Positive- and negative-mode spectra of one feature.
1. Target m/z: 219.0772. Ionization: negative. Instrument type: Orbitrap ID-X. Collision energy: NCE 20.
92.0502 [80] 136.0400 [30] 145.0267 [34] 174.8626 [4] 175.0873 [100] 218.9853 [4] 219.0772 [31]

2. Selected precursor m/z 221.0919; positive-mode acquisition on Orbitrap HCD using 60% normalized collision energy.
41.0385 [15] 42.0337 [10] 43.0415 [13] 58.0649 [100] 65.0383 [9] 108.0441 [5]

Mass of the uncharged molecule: 220.0845 from 219.0772 as [M-H]-; 220.0846 from 221.0919 as [M+H]+.
Q: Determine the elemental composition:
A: C11H12N2O3
Q: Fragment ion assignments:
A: from the [M-H]- precursor, 175.0873 C10H11N2O-; 136.0400 C7H6NO2-; 92.0502 C6H6N-
Q: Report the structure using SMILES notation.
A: O=C(Nc1ccc(C(=O)O)cc1)NC1CC1
